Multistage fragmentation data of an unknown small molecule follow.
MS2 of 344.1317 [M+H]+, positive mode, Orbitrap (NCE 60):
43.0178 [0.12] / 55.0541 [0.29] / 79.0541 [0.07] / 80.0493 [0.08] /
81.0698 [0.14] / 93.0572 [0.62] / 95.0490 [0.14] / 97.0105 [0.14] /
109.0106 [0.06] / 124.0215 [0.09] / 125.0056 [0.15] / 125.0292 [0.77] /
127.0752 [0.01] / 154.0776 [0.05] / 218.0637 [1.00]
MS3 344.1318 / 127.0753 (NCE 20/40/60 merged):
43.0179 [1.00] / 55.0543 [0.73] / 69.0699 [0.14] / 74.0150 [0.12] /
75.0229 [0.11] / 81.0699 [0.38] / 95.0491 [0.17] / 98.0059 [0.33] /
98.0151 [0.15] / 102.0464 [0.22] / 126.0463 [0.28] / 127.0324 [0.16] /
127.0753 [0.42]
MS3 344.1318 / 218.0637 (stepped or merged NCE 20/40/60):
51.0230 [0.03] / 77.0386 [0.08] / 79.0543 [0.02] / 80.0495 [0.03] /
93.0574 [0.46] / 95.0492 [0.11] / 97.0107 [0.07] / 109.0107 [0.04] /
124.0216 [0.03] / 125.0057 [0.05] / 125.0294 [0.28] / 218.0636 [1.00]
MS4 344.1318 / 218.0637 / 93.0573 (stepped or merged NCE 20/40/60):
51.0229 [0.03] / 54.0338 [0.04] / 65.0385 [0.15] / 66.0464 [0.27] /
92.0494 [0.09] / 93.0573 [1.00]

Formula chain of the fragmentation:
C19H22NO3S+, minus C12H11NOS gives C7H11O2+
C19H22NO3S+, minus C7H10O2 gives C12H12NOS+
formula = C19H21NO3S
smiles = c1ccc(S(=O)(=NC(=O)C2CCOC(C)C2)c2ccccc2)cc1
